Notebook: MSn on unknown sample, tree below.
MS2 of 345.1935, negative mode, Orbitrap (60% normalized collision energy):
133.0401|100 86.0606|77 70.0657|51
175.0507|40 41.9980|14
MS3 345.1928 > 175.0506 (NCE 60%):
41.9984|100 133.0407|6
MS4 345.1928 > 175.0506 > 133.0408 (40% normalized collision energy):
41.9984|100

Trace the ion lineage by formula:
C18H25N4O3- -(C9H18N2O)-> C9H7N2O2- -(C2H2O)-> C7H5N2O-
adduct	[M-H]-
formula	C18H26N4O3
smiles	CC(=O)Nc1cccc(NC(=O)N2CCCN(C(=O)C(C)C)CC2)c1
